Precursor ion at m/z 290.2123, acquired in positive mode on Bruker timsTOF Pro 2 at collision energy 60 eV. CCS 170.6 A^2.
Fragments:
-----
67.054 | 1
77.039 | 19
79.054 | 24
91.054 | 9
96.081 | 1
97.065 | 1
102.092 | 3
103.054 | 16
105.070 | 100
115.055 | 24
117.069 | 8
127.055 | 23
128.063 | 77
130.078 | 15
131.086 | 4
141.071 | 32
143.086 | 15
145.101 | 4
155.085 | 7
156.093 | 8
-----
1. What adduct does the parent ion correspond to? [M+H]+
2. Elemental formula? C18H27NO2
3. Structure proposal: Cc1ccccc1C1(CNC(=O)CC(C)C)CCOCC1
